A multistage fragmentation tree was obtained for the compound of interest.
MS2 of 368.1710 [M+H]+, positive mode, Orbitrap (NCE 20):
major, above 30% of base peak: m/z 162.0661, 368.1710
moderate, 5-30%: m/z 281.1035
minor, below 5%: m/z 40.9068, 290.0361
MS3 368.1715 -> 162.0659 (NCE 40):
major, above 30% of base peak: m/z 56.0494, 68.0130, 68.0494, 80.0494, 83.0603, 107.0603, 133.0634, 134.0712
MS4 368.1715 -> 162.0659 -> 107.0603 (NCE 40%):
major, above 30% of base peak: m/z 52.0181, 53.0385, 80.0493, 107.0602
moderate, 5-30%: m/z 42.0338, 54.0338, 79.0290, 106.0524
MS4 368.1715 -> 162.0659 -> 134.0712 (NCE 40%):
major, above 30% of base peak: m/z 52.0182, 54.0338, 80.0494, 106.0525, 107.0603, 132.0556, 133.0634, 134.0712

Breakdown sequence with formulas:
C19H22N5O3+ -(C11H14N2O2)-> C8H8N3O+ -(C2HNO)-> C6H7N2+
C19H22N5O3+ -(C11H14N2O2)-> C8H8N3O+ -(CO)-> C7H8N3+
What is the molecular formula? C19H21N5O3
Suggested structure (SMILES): Nc1nc(C2CC2)ncc1C(=O)Nc1cccc(C(=O)N2CCOCC2)c1
